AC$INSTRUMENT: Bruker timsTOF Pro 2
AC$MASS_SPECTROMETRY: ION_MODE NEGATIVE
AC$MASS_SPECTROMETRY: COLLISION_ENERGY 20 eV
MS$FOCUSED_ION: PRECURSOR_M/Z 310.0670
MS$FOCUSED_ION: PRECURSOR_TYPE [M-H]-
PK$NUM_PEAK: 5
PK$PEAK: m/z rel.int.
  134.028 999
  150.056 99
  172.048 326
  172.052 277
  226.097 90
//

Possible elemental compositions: C8H17F3NO6P (-0.9 ppm), C13H14FN3O3S (+0.9 ppm), C8H17F4N3OS2 (-2.1 ppm), C9H16ClFN5O2P (+9.2 ppm), C7H14ClF4N5O2 (-9.4 ppm); 61 CHNOPSFCl formulas within 10 ppm. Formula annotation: C13H14FN3O3S. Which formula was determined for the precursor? C13H13FN3O3S-. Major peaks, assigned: 226.097 C13H12N3O-; 134.028 C4H8NO2S-. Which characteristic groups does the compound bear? sulfone; nitrile; urea; benzene ring; aryl fluoride. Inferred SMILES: N#Cc1ccc(F)c(CNC(=O)N2CCS(=O)(=O)CC2)c1. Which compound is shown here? N-[(5-cyano-2-fluorophenyl)methyl]-1,1-dioxo-1lambda6-thiomorpholine-4-carboxamide.
